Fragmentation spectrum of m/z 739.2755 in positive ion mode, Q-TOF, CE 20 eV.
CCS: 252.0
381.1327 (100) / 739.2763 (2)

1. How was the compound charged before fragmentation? [2M+Na]+
2. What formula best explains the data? C21H18N4O2
